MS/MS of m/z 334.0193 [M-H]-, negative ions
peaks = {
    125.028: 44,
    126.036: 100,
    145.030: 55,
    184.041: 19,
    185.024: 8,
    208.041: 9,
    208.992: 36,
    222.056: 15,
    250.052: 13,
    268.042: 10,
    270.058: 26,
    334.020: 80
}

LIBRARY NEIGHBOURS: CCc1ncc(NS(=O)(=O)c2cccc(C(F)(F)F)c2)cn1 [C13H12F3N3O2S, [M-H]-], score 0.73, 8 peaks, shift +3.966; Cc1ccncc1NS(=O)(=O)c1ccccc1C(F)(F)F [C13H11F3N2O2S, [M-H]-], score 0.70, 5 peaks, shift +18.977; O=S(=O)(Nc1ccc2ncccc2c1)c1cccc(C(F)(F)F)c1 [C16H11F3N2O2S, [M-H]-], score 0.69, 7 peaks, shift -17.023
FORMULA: C15H10FNO5S
PRECURSOR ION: C15H9FNO5S-
FRAGMENTS: 208.992 C9H5O4S-, 145.030 C9H5O2-, 126.036 C6H5FNO-
RDBE: 11
SMILES: O=c1ccc2cc(S(=O)(=O)Nc3cc(O)cc(F)c3)ccc2o1
NAME: N-(3-fluoro-5-hydroxyphenyl)-2-oxo-2H-chromene-6-sulfonamide
INSTRUMENT: Bruker timsTOF Pro 2
COLLISION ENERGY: 40 eV
CCS: 171.5
